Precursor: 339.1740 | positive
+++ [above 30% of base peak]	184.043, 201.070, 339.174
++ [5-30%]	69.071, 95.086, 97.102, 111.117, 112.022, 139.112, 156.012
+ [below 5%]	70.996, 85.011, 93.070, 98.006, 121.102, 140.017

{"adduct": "[M+H]+", "formula": "C17H26N2O3S", "precursor_ion": "C17H27N2O3S+", "smiles": "CCOC(=O)Cc1csc(CNC(=O)CC2CCCCC2C)n1", "instrument": "Bruker timsTOF Pro 2", "collision_energy": "20/40/60 eV combined", "ccs": "185.5"}
